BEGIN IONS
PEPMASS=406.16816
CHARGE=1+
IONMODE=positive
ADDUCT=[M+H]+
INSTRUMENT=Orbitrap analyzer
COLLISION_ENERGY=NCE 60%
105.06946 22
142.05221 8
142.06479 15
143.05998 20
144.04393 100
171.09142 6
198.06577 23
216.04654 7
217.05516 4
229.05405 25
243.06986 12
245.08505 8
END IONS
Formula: C22H23N5OS
Smiles: CCn1c(SCC(=O)NCCc2ccccc2)nnc1-c1c[nH]c2ccccc12
